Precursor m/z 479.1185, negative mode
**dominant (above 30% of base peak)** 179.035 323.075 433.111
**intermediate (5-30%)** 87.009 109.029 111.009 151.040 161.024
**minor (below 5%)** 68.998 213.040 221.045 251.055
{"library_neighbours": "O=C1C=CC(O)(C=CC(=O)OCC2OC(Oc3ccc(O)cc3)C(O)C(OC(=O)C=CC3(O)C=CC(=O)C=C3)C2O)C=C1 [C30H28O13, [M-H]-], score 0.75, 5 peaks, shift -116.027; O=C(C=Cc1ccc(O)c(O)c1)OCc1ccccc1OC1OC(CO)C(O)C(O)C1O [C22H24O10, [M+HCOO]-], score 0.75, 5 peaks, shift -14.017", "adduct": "[M+HCOO]-", "neutral_mass": "434.1213", "candidate_formulas": "C16H29Cl2FN2O4S (-1.4 ppm), C21H22O10 (-2.3 ppm), C18H17ClF2N8O (+4.9 ppm); 140 CHNOPSFCl formulas within 5 ppm", "formula": "C21H22O10", "fragments": "433.111 C21H21O10-; 179.035 C9H7O4-; 161.024 C9H5O3-", "neutral_losses": "CH2O2 (formic acid from the adduct) to 433.111", "class": "Saccharolipids", "smiles": "O=C1C=CC(O)(C=CC(=O)OCC2OC(Oc3ccc(O)cc3)C(O)C(O)C2O)C=C1", "name": "Robustaside D", "instrument": "Orbitrap ID-X", "collision_energy": "NCE 20%"}
